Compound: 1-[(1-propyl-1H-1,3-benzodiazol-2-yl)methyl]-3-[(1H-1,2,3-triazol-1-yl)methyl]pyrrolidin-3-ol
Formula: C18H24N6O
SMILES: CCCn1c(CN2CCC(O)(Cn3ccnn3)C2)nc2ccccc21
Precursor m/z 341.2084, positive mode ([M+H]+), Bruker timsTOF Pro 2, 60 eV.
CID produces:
mass | Abundance | ion
:-: | :-: | :-:
82.065 | 23.3 | C5H8N+
92.050 | 32.5 | C6H6N+
96.081 | 100.0 | C6H10N+
112.076 | 34.2 | C6H10NO+
119.061 | 35.1 | C7H7N2+
131.061 | 57.3 | C8H7N2+
132.068 | 70.3 | C8H8N2+
133.076 | 59.0 | C8H9N2+
145.077 | 84.4 | C9H9N2+
157.077 | 22.2 | C10H9N2+
158.084 | 38.9 | C10H10N2+
173.108 | 41.6 | C11H13N2+
